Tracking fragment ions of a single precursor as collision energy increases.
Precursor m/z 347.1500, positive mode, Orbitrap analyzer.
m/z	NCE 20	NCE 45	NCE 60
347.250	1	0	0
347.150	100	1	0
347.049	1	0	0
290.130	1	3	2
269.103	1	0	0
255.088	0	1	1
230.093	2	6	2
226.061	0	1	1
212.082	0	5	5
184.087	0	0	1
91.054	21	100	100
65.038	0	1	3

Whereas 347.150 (C20H19N4O2+) is the most intense fragment under gentle conditions, 91.054 (C7H7+) prevails under harsh ones.
1. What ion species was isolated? [M+H]+
2. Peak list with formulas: 91.054 C7H7+
3. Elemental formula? C20H18N4O2
4. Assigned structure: Cn1c(=O)c2c(nc(-c3ccccc3)n2C)n(Cc2ccccc2)c1=O
